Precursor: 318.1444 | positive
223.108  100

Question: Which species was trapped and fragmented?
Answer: [M+H]+
Question: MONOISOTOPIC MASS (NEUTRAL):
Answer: 317.1376
Question: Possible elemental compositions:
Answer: C16H19N3O4 (-1.4 ppm), C17H20FN3S (+2.9 ppm), C9H16FN9O3 (+3.5 ppm), C9H25ClN5O3P (-3.9 ppm); 20 CHNOPSFCl formulas within 5 ppm
Question: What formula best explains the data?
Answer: C16H19N3O4
Question: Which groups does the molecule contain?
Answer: amide, methoxy, pyridine, pyrrolidine
Question: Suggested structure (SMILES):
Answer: COC1CC(COc2cccnc2)N(C(=O)c2cc(C)on2)C1
Question: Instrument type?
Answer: Orbitrap ID-X
Question: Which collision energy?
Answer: NCE 15
